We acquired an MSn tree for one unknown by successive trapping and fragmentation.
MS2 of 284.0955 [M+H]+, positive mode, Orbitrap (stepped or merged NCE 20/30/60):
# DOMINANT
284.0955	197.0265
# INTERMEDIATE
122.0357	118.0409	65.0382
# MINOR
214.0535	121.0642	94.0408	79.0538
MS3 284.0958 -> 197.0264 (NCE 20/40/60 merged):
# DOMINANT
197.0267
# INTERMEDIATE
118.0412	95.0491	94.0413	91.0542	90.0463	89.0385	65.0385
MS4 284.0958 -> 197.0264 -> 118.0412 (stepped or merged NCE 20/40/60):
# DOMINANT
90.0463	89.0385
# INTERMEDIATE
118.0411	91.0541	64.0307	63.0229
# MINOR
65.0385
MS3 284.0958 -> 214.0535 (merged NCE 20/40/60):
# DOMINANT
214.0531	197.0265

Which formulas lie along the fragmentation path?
C13H18NO4S+ -(C4H9NO)-> C9H9O3S+ -(CH3O2S)-> C8H6O+
C13H18NO4S+ -(C4H6O)-> C9H12NO3S+
formula	C13H17NO4S
smiles	Cc1ccc(C(=O)NC2CCOC2)cc1S(C)(=O)=O
